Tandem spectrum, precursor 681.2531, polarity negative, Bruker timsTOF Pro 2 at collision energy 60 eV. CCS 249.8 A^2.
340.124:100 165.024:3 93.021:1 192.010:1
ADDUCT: [2M-H]-
FORMULA: C17H19N5OS
FRAGMENTS: 340.124 C17H18N5OS-
SMILES: Cc1ccc(C)c(C(C)NC(=O)c2sc(-c3nnc[nH]3)nc2C)c1
